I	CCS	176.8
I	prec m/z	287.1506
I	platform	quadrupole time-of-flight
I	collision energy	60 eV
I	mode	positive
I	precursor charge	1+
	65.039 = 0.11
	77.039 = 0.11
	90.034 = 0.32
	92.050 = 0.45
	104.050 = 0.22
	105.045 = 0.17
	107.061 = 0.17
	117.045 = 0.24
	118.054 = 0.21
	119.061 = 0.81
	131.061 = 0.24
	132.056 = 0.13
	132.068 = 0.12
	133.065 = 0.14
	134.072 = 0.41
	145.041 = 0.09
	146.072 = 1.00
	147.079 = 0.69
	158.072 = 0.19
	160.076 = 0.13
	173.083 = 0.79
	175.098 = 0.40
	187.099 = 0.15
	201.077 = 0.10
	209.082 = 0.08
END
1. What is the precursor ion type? [M+H]+
2. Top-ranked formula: C15H18N4O2
3. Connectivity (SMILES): Cn1cnc(-c2ccc(NC(=O)C3CCCOC3)cc2)n1
